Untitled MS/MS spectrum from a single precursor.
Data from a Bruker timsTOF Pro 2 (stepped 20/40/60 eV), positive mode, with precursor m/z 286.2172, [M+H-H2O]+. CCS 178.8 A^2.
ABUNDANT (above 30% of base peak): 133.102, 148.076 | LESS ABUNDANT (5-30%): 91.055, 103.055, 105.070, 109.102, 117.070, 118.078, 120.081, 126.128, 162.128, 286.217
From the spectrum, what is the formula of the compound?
C19H29NO2
Deduced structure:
CC(C)c1cccc(CC(=O)NCC2(O)CCCC2(C)C)c1
What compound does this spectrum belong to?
N-[(1-hydroxy-2,2-dimethylcyclopentyl)methyl]-2-[3-(propan-2-yl)phenyl]acetamide
